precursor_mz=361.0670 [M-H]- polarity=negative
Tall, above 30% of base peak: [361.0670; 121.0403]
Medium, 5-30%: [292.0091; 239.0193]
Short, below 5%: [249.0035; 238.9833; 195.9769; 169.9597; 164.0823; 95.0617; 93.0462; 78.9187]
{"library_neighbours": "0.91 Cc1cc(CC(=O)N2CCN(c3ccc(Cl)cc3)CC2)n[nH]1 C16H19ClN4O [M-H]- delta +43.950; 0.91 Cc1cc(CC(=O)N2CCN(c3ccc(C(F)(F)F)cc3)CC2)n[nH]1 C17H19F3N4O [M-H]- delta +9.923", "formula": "C16H19BrN4O", "smiles": "Cc1cc(CC(=O)N2CCN(c3cccc(Br)c3)CC2)n[nH]1", "instrument": "Bruker timsTOF Pro 2", "collision_energy": "20 eV", "ccs": "178.8"}
